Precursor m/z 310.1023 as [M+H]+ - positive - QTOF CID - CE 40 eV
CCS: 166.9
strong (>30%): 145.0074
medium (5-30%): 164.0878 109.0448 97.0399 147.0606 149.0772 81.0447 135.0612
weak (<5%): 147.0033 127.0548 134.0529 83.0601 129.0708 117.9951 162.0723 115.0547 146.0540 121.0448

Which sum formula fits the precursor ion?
C14H17FN3O2S+
What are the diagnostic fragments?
109.0448 = fluorobenzyl
So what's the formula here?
C14H16FN3O2S
What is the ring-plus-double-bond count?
8
Which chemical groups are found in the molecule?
sulfonamide; benzene ring; pyrrolidine; pyrazole; aryl fluoride
Write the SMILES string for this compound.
Cn1cc(S(=O)(=O)N2CCC(c3cccc(F)c3)C2)cn1
